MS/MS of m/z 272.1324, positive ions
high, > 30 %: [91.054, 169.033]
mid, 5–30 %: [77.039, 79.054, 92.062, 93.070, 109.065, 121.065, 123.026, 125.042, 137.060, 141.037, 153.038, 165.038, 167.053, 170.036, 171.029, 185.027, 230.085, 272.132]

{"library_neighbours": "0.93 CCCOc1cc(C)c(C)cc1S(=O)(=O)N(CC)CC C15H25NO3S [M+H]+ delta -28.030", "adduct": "[M+H]+", "neutral_mass": "271.1242", "candidate_formulas": "C11H15F2N5O (+2.4 ppm), C13H21NO3S (+3.4 ppm), C11H23F2NS2 (+4.2 ppm), C12H24Cl2FN (-6.9 ppm), C10H19F2NO5 (+7.4 ppm); 15 CHNOPSFCl formulas within 10 ppm", "formula": "C13H21NO3S", "fragments": "230.085 C10H16NO3S+; 169.033 C8H9O2S+; 141.037 C7H9OS+; 91.054 C7H7+; 77.039 C6H5+", "groups": "sulfonamide; benzene ring", "smiles": "c1c(C)c(C)cc(S(=O)(=O)N(C)C)c1OCCC", "name": "N,N,4,5-tetramethyl-2-propoxybenzene-1-sulfonamide", "instrument": "Bruker timsTOF Pro 2", "collision_energy": "stepped 20/40/60 eV", "ccs": "158.9"}
